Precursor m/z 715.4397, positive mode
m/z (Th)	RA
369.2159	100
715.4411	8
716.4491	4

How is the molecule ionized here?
[2M+Na]+
Identify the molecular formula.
C20H30N2O3
Deduce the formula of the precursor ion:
C40H60N4NaO6+
Which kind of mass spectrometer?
Bruker timsTOF Pro 2
Energy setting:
20 eV
CCS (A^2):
270.3
